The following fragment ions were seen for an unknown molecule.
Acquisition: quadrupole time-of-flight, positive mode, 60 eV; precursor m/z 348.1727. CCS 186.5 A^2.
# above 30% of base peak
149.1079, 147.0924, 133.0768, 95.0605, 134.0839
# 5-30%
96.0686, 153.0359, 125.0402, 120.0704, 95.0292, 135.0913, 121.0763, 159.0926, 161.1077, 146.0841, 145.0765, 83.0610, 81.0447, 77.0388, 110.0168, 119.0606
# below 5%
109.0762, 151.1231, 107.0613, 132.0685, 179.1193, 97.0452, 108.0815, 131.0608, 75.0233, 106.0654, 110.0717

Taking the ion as [M+H]+, the neutral mass is 348.1727 - 1.0073 = 347.1654 Da.
Elemental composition C18H22FN3O3 (+2.6 ppm, RDBE 9), picked from 52 formulas within 10 ppm.
The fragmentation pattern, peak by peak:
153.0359 C8H6FO2+, loss of C10H17N3O
149.1079 C9H13N2+, loss of C9H10FNO3
135.0913 C8H11N2+, loss of C10H12FNO3
134.0839 C8H10N2+, loss of C10H13FNO3
125.0402 C7H6FO+, loss of C11H17N3O2
121.0763 C7H9N2+, loss of C11H14FNO3
96.0686 C5H8N2+, loss of C13H15FNO3
95.0605 C5H7N2+, loss of C13H16FNO3
95.0292 C6H4F+, loss of C12H19N3O3
Substructure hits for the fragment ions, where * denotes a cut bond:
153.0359 *C(=O)c1ccc(F)c(OC)c1
125.0402 *c1ccc(F)c(OC)c1
96.0686 *C(*)c1nccn1C
95.0605 *C(*)c1nccn1C
Assigned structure COc1cc(C(=O)NC(c2nccn2C)C2CCOCC2)ccc1F; molecular formula C18H22FN3O3.
